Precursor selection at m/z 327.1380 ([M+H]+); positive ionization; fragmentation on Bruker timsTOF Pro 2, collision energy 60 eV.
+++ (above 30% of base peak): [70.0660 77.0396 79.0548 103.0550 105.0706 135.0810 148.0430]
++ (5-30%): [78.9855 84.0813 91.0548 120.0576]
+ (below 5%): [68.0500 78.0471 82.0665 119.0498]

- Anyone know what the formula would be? C15H22N2O4S
- Annotate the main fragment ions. 148.0430 C5H10NO2S+, 135.0810 C9H11O+, 120.0576 C8H8O+, 105.0706 C8H9+, 103.0550 C8H7+, 79.0548 C6H7+, 77.0396 C6H5+, 70.0660 C4H8N+
- Moieties: amide, methoxy, sulfonamide, benzene ring, pyrrolidine
- Output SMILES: COc1ccc(CCNC(=O)C2CCCN2S(C)(=O)=O)cc1
